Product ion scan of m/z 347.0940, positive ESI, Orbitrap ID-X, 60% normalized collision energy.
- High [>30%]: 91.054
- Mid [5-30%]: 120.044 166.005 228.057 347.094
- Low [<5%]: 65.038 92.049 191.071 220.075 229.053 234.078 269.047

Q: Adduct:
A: [M+H]+
Q: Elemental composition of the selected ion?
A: C21H16ClN2O+
Q: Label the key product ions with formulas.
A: 234.078 C15H10N2O+, 220.075 C15H10NO+, 91.054 C7H7+
Q: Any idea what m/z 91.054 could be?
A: C7H7+
Q: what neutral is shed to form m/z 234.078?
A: C6H6Cl
Q: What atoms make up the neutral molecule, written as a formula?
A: C21H15ClN2O
Q: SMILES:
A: O=c1c2ccccc2nc(Cc2ccccc2)n1-c1ccccc1Cl
